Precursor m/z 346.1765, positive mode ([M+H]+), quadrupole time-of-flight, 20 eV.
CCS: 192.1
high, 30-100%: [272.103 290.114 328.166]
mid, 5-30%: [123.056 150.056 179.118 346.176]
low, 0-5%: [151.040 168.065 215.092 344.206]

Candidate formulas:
C18H23N3O4 (+1.1 ppm), C16H22F3N3O2 (+8.1 ppm), C13H21F2N7O2 (-9.4 ppm); 47 CHNOPSFCl formulas within 10 ppm
Neutral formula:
C18H23N3O4
Please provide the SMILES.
CCc1c(C(=O)Nc2ccc(C(=O)O)c(OC)c2)cnn1C(C)(C)C
Chemical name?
4-(1-tert-butyl-5-ethyl-1H-pyrazole-4-amido)-2-methoxybenzoic acid
